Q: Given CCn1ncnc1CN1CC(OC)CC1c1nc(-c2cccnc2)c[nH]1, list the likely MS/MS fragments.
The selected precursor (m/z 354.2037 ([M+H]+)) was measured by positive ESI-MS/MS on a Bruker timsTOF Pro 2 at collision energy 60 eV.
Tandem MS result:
(80.0498,33)
(82.0403,44)
(98.0714,8)
(110.0716,100)
(119.0607,14)
(146.0720,24)
(149.0828,22)
(169.0767,6)
(172.0880,11)
(177.1140,16)
(184.0878,7)
(196.0879,36)
Collision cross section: 185.6
